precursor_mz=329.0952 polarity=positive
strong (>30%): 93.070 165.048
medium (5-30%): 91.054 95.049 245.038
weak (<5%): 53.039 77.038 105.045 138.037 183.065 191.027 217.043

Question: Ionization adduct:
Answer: [M+H]+
Question: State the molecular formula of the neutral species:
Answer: C17H16N2O3S
Question: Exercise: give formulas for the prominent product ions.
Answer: 245.038 C12H9N2O2S+, 165.048 C8H9N2S+, 95.049 C6H7O+, 93.070 C7H9+, 91.054 C7H7+
Question: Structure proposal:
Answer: Cc1ccc2nc(NC(=O)C3C4CC5OC(=O)C3C5C4)sc2c1
Question: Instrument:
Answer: Orbitrap ID-X
Question: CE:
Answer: NCE 60%
